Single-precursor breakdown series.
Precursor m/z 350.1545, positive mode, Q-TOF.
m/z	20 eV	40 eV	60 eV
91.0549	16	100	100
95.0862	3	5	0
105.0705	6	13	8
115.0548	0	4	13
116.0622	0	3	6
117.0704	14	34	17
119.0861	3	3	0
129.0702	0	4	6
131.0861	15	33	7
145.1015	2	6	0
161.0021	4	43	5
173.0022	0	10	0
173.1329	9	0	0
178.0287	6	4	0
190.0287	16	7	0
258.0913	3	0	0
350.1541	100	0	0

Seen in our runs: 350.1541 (C17H24N3O3S+) tops the low-energy scan, 91.0549 (C7H7+) tops the high-energy scan.
1. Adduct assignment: [M+H]+
2. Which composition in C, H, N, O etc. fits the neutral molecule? C17H23N3O3S
3. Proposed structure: CCC1(Cc2ccccc2)CCCN1S(=O)(=O)c1c(N)noc1C
